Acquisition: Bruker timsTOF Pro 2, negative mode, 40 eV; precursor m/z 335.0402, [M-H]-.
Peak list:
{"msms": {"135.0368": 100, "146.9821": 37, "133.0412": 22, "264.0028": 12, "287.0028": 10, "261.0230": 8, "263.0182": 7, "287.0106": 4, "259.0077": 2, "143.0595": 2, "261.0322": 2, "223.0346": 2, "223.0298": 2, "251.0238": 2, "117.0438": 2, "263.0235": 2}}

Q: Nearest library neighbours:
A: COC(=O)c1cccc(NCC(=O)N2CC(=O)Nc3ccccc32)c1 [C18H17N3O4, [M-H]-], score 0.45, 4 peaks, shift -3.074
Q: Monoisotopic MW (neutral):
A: 336.0477
Q: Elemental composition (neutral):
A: C16H11ClF2N2O2
Q: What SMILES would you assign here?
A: O=C1CCN(C(=O)c2ccc(F)c(Cl)c2F)c2ccccc2N1
